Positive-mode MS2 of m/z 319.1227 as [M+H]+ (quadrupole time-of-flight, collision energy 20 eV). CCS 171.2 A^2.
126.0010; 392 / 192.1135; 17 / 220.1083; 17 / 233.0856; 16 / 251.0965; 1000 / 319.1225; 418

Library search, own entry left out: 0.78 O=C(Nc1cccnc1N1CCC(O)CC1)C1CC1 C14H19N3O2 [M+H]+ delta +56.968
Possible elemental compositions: C15H18N4O2S (+1.2 ppm), C12H24F2O3S2 (+6.1 ppm), C11H18N4O7 (-6.7 ppm), C7H17ClF2N8O2 (+7.3 ppm); 58 CHNOPSFCl formulas within 10 ppm
Write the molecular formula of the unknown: C15H18N4O2S
Parent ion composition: C15H19N4O2S+
Key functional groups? amide; piperidine
Tentative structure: O=C(c1csnc1C)N1CCCC(c2noc(C3CC3)n2)C1
